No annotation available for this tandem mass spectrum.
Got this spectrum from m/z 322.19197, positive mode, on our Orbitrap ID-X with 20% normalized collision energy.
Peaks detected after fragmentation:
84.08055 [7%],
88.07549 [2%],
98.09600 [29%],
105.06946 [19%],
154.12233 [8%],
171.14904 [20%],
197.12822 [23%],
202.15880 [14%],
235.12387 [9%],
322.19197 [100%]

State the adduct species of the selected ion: [M+H]+
What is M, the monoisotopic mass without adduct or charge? 321.1853
Which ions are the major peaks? 235.12387 C13H16FN2O+, 197.12822 C10H17N2O2+, 171.14904 C9H19N2O+, 154.12233 C9H16NO+, 105.06946 C8H9+, 98.09600 C6H12N+, 84.08055 C5H10N+
Deduce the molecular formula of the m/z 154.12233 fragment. C9H16NO+
Neutral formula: C17H24FN3O2
What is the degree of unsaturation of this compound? 7
Groups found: tertiary amine, urea, benzene ring, morpholine, aryl fluoride
Any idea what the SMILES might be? O=C(NCc1ccc(F)cc1)NCC1(N2CCOCC2)CCC1
